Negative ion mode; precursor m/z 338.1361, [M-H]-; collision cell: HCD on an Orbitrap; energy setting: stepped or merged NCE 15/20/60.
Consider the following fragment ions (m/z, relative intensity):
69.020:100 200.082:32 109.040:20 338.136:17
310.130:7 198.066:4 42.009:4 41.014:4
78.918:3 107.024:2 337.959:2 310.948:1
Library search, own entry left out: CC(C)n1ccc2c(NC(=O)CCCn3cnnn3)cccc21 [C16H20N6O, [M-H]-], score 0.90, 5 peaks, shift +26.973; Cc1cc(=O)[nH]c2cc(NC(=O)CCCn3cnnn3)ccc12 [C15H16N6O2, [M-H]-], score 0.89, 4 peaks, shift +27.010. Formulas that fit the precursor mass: C16H17N7O2 (-2.9 ppm), C16H19F6N (+3.6 ppm), C18H20F3NO2 (-3.6 ppm); 25 CHNOPSFCl formulas within 5 ppm. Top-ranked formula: C16H17N7O2. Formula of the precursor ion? C16H16N7O2-. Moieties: amide; ketone; benzene ring; imidazole. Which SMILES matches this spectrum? Cn1ccnc1C(=O)c1cccc(NC(=O)CCCn2cnnn2)c1.
